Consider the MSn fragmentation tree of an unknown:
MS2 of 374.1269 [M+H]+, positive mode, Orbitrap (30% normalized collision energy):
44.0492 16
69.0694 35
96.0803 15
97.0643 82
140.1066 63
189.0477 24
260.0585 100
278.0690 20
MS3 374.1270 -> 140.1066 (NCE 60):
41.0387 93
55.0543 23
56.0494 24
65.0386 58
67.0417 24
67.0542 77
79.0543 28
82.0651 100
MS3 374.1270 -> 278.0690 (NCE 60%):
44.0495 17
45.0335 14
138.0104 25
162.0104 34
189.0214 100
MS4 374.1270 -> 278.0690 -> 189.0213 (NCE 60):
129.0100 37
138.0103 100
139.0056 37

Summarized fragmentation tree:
C19H21ClN3O3+ -(C11H7ClN2O2)-> C8H14NO+
C19H21ClN3O3+ -(C6H8O)-> C13H13ClN3O2+ -(C3H7NO2)-> C10H6ClN2+
- Formula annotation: C19H20ClN3O3
- What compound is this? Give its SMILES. O=C(c1ccnc(-c2ccc(Cl)cc2)n1)N1CCOC2(CCOCC2)C1
- What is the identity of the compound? 4-[2-(4-chlorophenyl)pyrimidine-4-carbonyl]-1,9-dioxa-4-azaspiro[5.5]undecane
